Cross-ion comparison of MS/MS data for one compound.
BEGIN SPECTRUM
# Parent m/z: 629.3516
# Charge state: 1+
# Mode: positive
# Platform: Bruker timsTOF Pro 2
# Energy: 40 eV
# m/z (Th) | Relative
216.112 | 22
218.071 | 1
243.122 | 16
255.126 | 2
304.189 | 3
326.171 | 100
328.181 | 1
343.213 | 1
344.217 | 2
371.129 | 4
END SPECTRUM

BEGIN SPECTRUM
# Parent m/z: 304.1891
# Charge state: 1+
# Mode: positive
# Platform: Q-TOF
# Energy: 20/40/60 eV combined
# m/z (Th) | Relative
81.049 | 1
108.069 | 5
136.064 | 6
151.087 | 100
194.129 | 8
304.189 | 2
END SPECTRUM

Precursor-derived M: 303.1812 from 629.3516 as [2M+Na]+; 303.1818 from 304.1891 as [M+H]+.
From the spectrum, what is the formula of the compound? C14H21N7O. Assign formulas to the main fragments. from the [2M+Na]+ precursor, 326.171 C14H21N7NaO+; 216.112 C10H15N3NaO+. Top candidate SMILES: CC(C)c1cc(C(=O)NC(C)c2nnnn2C2CC2)nn1C.
